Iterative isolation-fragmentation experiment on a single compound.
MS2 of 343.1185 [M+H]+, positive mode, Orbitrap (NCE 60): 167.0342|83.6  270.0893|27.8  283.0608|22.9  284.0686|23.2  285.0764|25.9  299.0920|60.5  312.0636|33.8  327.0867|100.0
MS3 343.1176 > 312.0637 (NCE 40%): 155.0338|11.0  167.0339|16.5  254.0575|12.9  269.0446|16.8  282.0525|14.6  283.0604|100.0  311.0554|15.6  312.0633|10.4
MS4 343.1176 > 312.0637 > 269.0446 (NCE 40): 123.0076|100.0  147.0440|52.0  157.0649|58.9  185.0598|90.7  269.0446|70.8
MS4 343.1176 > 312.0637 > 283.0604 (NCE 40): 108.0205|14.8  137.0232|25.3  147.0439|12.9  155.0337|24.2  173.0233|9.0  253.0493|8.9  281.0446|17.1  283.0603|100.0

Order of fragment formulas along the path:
C19H19O6+ -(C2H7)-> C17H12O6+ -(C2H3O)-> C15H9O5+
C19H19O6+ -(C2H7)-> C17H12O6+ -(CHO)-> C16H11O5+
FORMULA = C19H18O6
SMILES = c1(=O)cc(-c2ccc(OC)c(OC)c2)oc2cc(OC)cc(OC)c12
NAME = 5,7,3',4'-Tetramethoxyflavone
